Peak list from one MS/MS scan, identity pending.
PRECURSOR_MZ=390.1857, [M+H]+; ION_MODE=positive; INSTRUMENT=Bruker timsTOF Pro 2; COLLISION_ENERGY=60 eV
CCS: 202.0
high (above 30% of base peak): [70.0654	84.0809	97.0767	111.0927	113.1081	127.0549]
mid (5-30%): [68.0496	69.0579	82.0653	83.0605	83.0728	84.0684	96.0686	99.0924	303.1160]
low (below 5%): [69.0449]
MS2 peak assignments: 113.1081 C6H13N2+, 97.0767 C5H9N2+, 70.0654 C4H8N+. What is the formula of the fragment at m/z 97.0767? C5H9N2+. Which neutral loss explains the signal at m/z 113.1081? C14H15NO3S. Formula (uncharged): C20H27N3O3S. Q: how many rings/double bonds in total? 9. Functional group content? amide; tertiary amine; sulfonamide; benzene ring; piperazine. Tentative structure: CCCNC(=O)C(C)N1CCN(S(=O)(=O)c2ccc3ccccc3c2)CC1.
